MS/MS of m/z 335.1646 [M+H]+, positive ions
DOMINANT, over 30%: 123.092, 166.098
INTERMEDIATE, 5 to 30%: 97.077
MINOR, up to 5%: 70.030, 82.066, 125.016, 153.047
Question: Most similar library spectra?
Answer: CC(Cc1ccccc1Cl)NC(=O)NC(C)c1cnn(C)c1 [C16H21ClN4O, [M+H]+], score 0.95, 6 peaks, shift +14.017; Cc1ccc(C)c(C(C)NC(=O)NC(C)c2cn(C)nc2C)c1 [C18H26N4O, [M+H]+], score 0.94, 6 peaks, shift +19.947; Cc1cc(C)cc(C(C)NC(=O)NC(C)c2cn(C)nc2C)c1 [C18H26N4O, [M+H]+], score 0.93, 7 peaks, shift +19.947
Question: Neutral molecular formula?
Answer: C17H23ClN4O
Question: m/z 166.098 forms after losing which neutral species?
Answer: C9H12ClN
Question: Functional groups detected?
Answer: urea, benzene ring, pyrazole, aryl chloride
Question: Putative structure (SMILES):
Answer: Cc1nn(C)cc1C(C)NC(=O)NC(C)(C)c1cccc(Cl)c1
Question: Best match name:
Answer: 1-[2-(3-chlorophenyl)propan-2-yl]-3-[1-(1,3-dimethyl-1H-pyrazol-4-yl)ethyl]urea
Question: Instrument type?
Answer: Bruker timsTOF Pro 2
Question: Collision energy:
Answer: 40 eV
Question: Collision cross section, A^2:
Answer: 177.1
